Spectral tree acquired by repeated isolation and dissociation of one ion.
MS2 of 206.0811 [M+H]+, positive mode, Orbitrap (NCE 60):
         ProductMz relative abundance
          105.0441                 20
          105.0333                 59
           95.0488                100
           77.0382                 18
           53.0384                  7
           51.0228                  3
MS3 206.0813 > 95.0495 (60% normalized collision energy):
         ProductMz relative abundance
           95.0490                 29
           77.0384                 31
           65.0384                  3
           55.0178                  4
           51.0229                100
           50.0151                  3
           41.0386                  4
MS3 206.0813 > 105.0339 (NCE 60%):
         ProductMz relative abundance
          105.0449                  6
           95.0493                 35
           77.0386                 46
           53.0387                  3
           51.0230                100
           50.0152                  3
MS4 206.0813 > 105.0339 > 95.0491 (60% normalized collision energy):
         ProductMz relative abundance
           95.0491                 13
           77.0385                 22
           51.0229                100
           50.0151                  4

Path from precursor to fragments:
C11H12NO3+ -(C4H7NO2)-> C7H5O+
FORMULA	C11H11NO3
SMILES	O=C(O)C1CCN1C(=O)c1ccccc1
